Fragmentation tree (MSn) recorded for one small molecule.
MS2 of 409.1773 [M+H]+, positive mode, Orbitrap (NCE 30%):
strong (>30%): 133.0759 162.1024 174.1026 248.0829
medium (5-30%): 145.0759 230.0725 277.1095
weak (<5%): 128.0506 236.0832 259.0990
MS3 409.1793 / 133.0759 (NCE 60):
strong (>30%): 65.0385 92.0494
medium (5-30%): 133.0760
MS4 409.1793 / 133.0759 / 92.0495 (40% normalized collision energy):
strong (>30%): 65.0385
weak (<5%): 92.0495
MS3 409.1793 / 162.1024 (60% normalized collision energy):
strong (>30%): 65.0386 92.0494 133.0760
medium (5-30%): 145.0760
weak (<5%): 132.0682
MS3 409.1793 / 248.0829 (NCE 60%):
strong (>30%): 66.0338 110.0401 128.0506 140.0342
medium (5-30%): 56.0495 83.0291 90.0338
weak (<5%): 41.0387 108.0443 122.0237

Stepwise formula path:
C21H22FN6O2+, minus C13H13FN4O2 gives C8H9N2+, minus C2H3N gives C6H6N+
C21H22FN6O2+, minus C12H10FN3O2 gives C9H12N3+
C21H22FN6O2+, minus C9H11N3 gives C12H11FN3O2+
Which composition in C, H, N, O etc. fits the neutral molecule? C21H21FN6O2. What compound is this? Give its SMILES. O=C(NCc1ncccc1F)c1coc(CCNCCc2nc3ccccc3[nH]2)n1.
